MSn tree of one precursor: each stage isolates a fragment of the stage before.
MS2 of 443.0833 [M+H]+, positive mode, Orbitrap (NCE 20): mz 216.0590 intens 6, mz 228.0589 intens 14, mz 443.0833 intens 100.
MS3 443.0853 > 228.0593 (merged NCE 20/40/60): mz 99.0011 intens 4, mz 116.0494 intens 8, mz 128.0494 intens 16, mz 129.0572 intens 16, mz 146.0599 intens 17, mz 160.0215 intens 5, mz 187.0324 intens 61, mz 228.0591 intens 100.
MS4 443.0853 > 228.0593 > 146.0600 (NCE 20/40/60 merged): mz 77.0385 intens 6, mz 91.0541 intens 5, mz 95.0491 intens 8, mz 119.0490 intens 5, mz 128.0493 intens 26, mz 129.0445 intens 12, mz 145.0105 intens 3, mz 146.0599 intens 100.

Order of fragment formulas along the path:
C20H19N4O4S2+ -(C8H9NO4S)-> C12H10N3S+
Formula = C20H18N4O4S2
Smiles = Cc1nn2c(CNS(=O)(=O)c3ccc4c(c3)OCCO4)c(-c3ccccc3)nc2s1
Name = N-({2-METHYL-6-PHENYLIMIDAZO[2,1-B][1,3,4]THIADIAZOL-5-YL}METHYL)-2,3-DIHYDRO-1,4-BENZODIOXINE-6-SULFONAMIDE
